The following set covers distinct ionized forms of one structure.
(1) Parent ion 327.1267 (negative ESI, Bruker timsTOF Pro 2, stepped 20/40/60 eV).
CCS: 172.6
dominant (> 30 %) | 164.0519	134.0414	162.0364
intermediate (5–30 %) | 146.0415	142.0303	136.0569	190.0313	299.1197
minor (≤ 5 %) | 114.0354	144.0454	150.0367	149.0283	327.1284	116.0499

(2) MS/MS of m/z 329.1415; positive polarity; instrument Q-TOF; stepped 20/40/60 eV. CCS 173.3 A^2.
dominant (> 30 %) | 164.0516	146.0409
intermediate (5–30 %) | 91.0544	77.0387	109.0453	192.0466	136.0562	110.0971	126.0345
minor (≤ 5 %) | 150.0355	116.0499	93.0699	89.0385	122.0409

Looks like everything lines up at 328.1340 from 327.1267 as [M-H]-, 328.1342 from 329.1415 as [M+H]+ neutral.
Formula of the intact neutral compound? C17H17FN4O2
Which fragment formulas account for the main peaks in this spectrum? from the [M-H]- precursor, 164.0519 C9H7FNO-; 162.0364 C9H5FNO-; 146.0415 C9H5FN-; 142.0303 C9H4NO-; 134.0414 C8H5FN-
Tentative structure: C#CCCC1(CCNC(=O)CC2C(=O)Nc3c(F)cccc32)N=N1
